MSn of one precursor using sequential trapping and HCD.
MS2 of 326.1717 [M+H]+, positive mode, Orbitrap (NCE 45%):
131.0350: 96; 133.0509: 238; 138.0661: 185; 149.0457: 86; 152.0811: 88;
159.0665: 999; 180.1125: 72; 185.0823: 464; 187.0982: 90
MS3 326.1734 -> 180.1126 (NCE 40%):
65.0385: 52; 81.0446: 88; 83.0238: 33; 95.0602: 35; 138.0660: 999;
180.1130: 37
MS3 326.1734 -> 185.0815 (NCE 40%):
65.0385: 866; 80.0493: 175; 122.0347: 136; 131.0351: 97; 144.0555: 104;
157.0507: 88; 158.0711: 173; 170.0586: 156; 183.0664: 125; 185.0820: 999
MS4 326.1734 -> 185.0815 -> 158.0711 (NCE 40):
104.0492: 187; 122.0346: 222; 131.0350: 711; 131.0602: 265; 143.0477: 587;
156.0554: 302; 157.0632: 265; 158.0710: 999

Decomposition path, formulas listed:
C16H20N7O+ -(C7H6N4)-> C9H14N3O+
C16H20N7O+ -(C6H11N3O)-> C10H9N4+ -(CHN)-> C9H8N3+
1. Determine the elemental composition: C16H19N7O
2. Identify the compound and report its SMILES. Cn1nc(C2CCN(c3nccc(C#N)n3)CC2)n(C2CC2)c1=O
3. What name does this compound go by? 2-[4-(4-cyclopropyl-1-methyl-5-oxo-4,5-dihydro-1H-1,2,4-triazol-3-yl)piperidin-1-yl]pyrimidine-4-carbonitrile
